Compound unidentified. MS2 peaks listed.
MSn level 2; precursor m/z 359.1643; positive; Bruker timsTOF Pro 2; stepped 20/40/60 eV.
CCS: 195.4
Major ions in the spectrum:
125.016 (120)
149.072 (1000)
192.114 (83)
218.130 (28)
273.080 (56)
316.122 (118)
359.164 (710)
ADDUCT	[M+H]+
DIAGNOSTIC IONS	125.016 = chlorobenzyl
FORMULA	C19H23ClN4O
NAME	1-[(3-chlorophenyl)methyl]-4-(5-cyclopropyl-1-methyl-1H-pyrazole-3-carbonyl)piperazine
SMILES	Cn1nc(C(=O)N2CCN(Cc3cccc(Cl)c3)CC2)cc1C1CC1
